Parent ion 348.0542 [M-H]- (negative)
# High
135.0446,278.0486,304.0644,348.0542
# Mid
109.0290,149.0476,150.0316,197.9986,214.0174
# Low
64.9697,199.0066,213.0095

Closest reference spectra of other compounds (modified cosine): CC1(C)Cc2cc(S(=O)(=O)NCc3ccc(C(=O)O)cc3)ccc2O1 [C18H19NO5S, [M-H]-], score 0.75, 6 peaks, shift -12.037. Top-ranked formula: C16H15NO6S. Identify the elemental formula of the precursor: C16H14NO6S-. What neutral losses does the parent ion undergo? CO2 (carbon dioxide) to 304.0644. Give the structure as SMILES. O=C(O)c1ccc(CNS(=O)(=O)c2ccc3c(c2)OCCO3)cc1. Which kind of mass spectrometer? Orbitrap ID-X. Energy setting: 30% (normalized).
